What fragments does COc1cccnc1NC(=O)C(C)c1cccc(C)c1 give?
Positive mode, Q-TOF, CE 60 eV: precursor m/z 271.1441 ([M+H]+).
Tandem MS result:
intense (over 30%): 91.0550 [C7H7+] / 110.0482 [C5H6N2O+]. moderate (5 to 30%): 77.0393 [C6H5+] / 82.0535 [C4H6N2+] / 93.0707 [C7H9+] / 103.0549 [C8H7+] / 104.0628 [C8H8+] / 115.0551 [C9H7+] / 117.0705 [C9H9+] / 119.0862 [C9H11+] / 125.0715 [C6H9N2O+]. faint (up to 5%): 78.0347 [C5H4N+] / 79.0549 [C6H7+] / 81.0457 [C4H5N2+] / 83.0376.
CCS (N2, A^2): 162.9
